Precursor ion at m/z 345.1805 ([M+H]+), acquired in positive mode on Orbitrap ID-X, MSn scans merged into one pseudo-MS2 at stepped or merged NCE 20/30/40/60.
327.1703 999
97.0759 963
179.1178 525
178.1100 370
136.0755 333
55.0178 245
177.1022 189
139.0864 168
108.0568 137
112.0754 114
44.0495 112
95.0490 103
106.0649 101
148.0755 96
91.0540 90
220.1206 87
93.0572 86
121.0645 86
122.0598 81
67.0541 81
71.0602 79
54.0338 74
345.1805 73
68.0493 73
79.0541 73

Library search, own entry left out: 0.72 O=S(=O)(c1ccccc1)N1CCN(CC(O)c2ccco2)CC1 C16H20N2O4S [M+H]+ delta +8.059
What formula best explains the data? C19H24N2O4
Resolved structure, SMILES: c1(OCC(=O)N2CCN(CC(O)c3ccco3)CC2)ccccc1C
